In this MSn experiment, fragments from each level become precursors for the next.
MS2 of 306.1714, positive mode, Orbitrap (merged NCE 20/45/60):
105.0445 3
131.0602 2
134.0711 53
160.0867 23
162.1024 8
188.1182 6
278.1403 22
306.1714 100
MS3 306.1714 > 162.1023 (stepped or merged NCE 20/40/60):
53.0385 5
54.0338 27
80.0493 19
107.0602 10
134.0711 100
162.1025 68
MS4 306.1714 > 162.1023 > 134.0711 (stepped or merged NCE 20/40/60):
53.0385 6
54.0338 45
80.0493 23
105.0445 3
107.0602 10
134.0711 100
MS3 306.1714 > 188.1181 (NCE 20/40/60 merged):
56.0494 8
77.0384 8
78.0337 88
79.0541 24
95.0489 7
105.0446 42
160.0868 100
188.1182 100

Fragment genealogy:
C18H20N5+ -(C9H8N2)-> C9H12N3+ -(C2H4)-> C7H8N3+
C18H20N5+ -(C7H6N2)-> C11H14N3+
1. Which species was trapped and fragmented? [M+H]+
2. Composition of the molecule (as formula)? C18H19N5
3. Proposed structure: c1ccc2c(c1)ncn2C1CN(c2cc(C3CCC3)ncn2)C1
